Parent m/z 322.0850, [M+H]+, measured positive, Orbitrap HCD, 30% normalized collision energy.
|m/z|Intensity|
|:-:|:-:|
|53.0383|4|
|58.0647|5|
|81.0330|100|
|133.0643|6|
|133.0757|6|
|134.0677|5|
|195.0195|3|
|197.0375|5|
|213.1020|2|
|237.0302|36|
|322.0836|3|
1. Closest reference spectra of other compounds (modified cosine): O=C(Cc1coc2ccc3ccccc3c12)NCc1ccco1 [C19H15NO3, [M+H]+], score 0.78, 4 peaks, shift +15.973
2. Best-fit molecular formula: C14H15N3O4S
3. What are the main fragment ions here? 197.0375 C8H9N2O2S+, 133.0757 C8H9N2+, 81.0330 C5H5O+
4. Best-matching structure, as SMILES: CN1c2ccccc2N(CC(=O)NCc2ccco2)S1(=O)=O
